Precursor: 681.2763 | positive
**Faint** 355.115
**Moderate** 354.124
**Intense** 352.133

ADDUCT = [2M+Na]+
FORMULA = C19H20FNO3
INSTRUMENT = Bruker timsTOF Pro 2
COLLISION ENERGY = 20 eV
CCS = 245.7
